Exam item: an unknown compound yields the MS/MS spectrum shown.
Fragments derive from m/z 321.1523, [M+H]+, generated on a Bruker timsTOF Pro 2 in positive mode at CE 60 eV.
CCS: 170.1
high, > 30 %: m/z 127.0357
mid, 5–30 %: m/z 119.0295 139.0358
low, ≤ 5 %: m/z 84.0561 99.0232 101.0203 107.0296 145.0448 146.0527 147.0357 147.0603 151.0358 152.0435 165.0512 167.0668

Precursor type [M+H]+; M(neutral) = 321.1523 - 1.0073 = 320.1450 Da.
Candidate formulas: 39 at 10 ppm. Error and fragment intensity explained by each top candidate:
C16H18F2N4O +0.5 ppm, 100%
C10H20N6O6 +1.8 ppm, 83%
C11H16N10O2 -2.3 ppm, 84%
C13H19F3N4O2 -3.1 ppm, 86%
C9H15F3N10 +5.3 ppm, 96%
Going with C16H18F2N4O here - most fragments fit it, +0.5 ppm off, RDBE 9.
Going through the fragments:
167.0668 C10H9F2+, loss of C6H10N4O
152.0435 C9H6F2+, loss of C7H13N4O
139.0358 C8H5F2+, loss of C8H14N4O
127.0357 C7H5F2+, loss of C9H14N4O
119.0295 C8H4F+, loss of C8H15FN4O
Each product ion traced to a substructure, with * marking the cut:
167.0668 *C1(c2ccc(F)cc2F)CCC1
Best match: CN(Cc1ncnn1C)C(=O)C1(c2ccc(F)cc2F)CCC1 [C16H18F2N4O]
